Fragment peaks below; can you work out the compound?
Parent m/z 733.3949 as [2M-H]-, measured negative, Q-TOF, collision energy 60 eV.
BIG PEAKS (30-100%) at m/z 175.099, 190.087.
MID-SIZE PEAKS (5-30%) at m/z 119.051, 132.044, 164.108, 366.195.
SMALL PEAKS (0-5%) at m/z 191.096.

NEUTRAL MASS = 367.2008
PRECURSOR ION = C40H49N10O4-
FRAGMENTS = 366.195 C20H24N5O2-, 190.087 C11H12NO2-, 175.099 C9H11N4-, 164.108 C10H14NO-, 119.051 C8H7O-
FORMULA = C20H25N5O2
RDBE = 11
GROUPS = phenol, urea, benzene ring, pyridine, pyrazole
SMILES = CC(CCc1ccc(O)cc1)NC(=O)Nc1cnc2c(cnn2C(C)C)c1
